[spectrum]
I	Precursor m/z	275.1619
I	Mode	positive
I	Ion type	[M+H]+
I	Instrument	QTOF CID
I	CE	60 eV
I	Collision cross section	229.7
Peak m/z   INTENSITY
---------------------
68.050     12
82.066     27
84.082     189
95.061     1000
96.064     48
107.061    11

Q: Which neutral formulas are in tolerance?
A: C15H21F3O (+0.6 ppm), C13H18N6O (+1.5 ppm), C12H23ClN4O (-5.2 ppm); 14 CHNOPSFCl formulas within 10 ppm
Q: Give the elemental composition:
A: C13H18N6O
Q: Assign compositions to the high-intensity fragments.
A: 95.061 C5H7N2+; 84.082 C5H10N+
Q: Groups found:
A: amide, pyrrolidine, pyrazole
Q: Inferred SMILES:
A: Cn1cc(CC(=O)N2CCCC2Cn2ccnn2)cn1
